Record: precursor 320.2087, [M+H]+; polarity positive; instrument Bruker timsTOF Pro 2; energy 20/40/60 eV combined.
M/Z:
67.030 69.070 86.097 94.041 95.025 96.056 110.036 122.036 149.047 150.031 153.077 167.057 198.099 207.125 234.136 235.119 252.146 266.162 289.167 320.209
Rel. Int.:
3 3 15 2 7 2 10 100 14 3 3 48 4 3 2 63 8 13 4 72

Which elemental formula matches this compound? C16H25N5O2. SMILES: CN(C(=O)Nc1cnn(CC(=O)NC2CCCC2)c1)C1CCC1. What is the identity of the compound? 2-(4-{[cyclobutyl(methyl)carbamoyl]amino}-1H-pyrazol-1-yl)-N-cyclopentylacetamide.
